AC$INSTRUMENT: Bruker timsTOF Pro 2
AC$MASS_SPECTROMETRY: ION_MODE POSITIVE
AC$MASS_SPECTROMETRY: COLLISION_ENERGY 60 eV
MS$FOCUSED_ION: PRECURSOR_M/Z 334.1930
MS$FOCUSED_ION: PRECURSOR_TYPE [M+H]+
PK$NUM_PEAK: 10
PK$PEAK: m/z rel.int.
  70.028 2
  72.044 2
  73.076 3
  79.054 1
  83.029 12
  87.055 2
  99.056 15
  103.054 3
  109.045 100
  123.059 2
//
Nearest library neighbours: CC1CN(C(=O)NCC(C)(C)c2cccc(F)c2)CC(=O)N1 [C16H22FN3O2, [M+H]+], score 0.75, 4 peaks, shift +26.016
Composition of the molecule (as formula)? C18H24FN3O2
Which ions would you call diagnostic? 109.045 = fluorobenzyl
Annotation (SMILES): O=C1CN(C(=O)NCC2(c3ccc(F)cc3)CCCCC2)CCN1
What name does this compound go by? N-{[1-(4-fluorophenyl)cyclohexyl]methyl}-3-oxopiperazine-1-carboxamide
